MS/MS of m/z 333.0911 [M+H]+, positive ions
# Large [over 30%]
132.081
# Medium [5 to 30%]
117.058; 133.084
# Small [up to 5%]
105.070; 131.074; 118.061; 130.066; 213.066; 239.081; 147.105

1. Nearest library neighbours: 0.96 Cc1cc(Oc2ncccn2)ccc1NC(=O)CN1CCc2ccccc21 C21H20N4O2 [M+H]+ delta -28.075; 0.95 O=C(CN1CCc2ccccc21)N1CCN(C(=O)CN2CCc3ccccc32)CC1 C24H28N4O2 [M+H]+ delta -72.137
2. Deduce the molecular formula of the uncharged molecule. C16H16N2O4S
3. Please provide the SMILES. CC1(C)CN(S(=O)(=O)c2cc(C(=O)O)ccn2)c2ccccc21
4. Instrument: Bruker timsTOF Pro 2
5. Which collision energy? 60 eV
6. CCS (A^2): 173.3
